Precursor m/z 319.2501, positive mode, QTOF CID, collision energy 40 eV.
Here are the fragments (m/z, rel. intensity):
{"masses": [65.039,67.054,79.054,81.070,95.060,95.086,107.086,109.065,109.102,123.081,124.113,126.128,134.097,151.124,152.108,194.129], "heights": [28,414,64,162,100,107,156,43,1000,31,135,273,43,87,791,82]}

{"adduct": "[M+H]+", "formula": "C18H30N4O", "smiles": "CC(C)C(CNC(=O)N1CCC2(CCCC2)C1)c1ccnn1C"}
